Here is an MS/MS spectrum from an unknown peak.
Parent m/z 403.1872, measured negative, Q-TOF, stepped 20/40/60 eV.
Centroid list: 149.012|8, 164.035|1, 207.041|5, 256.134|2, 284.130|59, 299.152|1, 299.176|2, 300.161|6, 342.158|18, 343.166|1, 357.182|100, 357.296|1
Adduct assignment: [M+HCOO]-
If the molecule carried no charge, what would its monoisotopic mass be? 358.1893
Deduce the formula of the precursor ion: C21H27N2O6-
Top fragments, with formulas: 357.182 C20H25N2O4-; 342.158 C19H22N2O4-; 300.161 C18H22NO3-; 284.130 C17H18NO3-; 207.041 C9H7N2O4-
What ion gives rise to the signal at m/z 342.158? C19H22N2O4-
Neutral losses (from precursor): CH2O2 (formic acid from the adduct) to 357.182
What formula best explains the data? C20H26N2O4
What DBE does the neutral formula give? 9
Functional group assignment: amide, methoxy, benzene ring
Structure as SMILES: COc1ccc(NC(=O)C23CC4CC(CC(C4)C2)C3)cc1OCC(N)=O
